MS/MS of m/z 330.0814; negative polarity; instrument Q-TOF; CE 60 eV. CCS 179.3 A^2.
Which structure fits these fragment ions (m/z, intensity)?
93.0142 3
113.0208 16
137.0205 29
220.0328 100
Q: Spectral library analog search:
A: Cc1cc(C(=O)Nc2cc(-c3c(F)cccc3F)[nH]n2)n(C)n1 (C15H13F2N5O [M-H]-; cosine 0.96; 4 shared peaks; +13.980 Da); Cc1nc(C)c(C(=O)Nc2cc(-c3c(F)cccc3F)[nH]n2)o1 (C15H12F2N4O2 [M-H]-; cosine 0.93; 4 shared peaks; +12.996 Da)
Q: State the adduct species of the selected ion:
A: [M-H]-
Q: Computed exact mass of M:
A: 331.0881
Q: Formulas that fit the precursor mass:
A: C15H11F2N5O2 (+1.8 ppm), C12H24Cl2NO3P (+4.8 ppm), C10H11F6N5O (+5.7 ppm), C12H17F4NO3S (+6.5 ppm), C17H18ClN3S (-7.0 ppm); 69 CHNOPSFCl formulas within 10 ppm
Q: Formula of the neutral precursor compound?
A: C15H11F2N5O2
Q: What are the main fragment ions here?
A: 220.0328 C10H4F2N3O-, 113.0208 C6H3F2-, 93.0142 C6H2F-
Q: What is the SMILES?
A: Cn1nc(C(=O)Nc2cc(-c3c(F)cccc3F)[nH]n2)ccc1=O
